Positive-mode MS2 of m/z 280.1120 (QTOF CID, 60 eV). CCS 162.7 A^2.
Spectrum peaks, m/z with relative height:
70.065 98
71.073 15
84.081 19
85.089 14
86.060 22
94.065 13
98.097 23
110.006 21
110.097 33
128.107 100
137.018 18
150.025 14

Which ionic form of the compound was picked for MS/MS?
[M+H]+
Neutral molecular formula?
C13H17N3O2S
Please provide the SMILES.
CC1CN(CC(=O)Nc2sccc2C#N)C(C)CO1
